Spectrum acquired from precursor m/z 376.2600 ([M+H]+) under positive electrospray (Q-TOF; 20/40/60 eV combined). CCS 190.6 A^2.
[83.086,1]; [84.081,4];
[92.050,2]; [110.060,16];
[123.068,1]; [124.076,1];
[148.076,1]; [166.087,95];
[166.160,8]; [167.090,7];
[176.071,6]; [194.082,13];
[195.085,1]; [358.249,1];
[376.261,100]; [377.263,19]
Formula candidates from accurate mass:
C21H33N3O3 (+1.4 ppm), C16H33F4N3O2 (+4.9 ppm), C19H30FN7 (-5.2 ppm), C26H33NO (-9.3 ppm); 21 CHNOPSFCl formulas within 10 ppm
Composition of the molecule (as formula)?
C21H33N3O3
Deduce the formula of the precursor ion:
C21H34N3O3+
Ring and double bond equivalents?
7
Structural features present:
amide, alcohol, tertiary amine, pyridine, piperidine
Proposed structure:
Cc1ccn(CC(C)(O)C(=O)NC2CCN(C3CCCCC3)CC2)c(=O)c1
What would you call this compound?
N-(1-cyclohexylpiperidin-4-yl)-2-hydroxy-2-methyl-3-(4-methyl-2-oxo-1,2-dihydropyridin-1-yl)propanamide
